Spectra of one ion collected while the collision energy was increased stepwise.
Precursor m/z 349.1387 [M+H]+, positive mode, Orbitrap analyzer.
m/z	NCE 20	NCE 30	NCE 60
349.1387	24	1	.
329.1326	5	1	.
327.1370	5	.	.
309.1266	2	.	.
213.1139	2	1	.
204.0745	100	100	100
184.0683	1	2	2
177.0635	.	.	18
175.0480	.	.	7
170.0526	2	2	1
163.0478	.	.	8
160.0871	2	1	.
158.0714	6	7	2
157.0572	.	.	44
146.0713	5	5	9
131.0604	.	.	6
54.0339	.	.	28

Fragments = 204.0745 C8H9F3N3+; 177.0635 C7H8F3N2+; 157.0572 C7H7F2N2+; 54.0339 C3H4N+
Formula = C16H15F3N6
Smiles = C1Cn2nc(C(F)(F)F)cc2CN1Cc1nncn1-c1ccccc1
